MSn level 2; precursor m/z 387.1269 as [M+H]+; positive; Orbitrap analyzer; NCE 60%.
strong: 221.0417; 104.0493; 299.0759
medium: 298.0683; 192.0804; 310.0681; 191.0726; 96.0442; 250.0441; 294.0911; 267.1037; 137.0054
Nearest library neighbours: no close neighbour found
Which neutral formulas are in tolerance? C22H18N4OS (-1.3 ppm), C22H24ClO2P (-1.6 ppm), C13H17F2N8O2P (+4.2 ppm), C19H25ClFO3P (-4.6 ppm); 74 CHNOPSFCl formulas within 5 ppm
Elemental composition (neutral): C22H18N4OS
List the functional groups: amide; benzene ring; pyridine; pyrazole
So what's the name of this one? Axitinib
Suggested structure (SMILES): CNC(=O)c1ccccc1Sc1ccc2c(C=Cc3ccccn3)n[nH]c2c1
